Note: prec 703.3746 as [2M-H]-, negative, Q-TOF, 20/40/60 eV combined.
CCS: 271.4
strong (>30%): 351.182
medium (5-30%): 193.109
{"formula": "C20H24N4O2", "smiles": "C1(C)(c2ccccc2)CC1C(=O)N1CCC(c2nc(C(N)=O)c[nH]2)CC1"}
